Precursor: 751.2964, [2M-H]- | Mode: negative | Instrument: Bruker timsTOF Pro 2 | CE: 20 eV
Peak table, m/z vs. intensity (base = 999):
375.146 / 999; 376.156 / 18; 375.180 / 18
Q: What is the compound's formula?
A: C21H20N4O3
Q: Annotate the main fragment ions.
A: 375.146 C21H19N4O3-
